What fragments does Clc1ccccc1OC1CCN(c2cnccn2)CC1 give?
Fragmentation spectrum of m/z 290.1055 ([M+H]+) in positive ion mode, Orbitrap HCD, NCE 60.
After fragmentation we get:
54.0336,4 "C3H4N+"; 56.0492,6 "C3H6N+"; 80.0366,8 "C4H4N2+"; 81.0444,24 "C4H5N2+"; 82.0648,14 "C5H8N+"; 94.0523,4; 95.0601,15; 96.0553,7 "C4H6N3+"; 107.0601,8 "C6H7N2+"; 108.0554,17 "C5H6N3+"; 108.0681,4; 109.0632,22 "C5H7N3+"; 119.0601,5 "C7H7N2+"; 120.0555,17 "C6H6N3+"; 122.0711,100 "C6H8N3+"; 134.0712,21 "C7H8N3+"; 135.0790,8 "C7H9N3+"; 148.0869,5 "C8H10N3+"; 162.1026,18 "C9H12N3+"; 163.1104,9 "C9H13N3+"
